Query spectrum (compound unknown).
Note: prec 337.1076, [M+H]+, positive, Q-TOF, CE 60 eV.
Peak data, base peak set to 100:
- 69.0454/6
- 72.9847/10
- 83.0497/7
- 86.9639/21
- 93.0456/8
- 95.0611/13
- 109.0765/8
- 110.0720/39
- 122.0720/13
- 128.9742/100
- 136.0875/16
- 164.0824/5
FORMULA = C15H17ClN4O3
SMILES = Cc1nccc(NC2COCCC2NC(=O)c2ccoc2Cl)n1
